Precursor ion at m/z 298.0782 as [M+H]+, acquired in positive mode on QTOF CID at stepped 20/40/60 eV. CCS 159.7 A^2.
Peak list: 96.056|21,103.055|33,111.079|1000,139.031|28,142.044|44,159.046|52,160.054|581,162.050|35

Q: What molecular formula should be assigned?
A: C13H16ClN3OS
Q: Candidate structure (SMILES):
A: Cc1nnc(CS(=O)C(C)c2ccccc2Cl)n1C
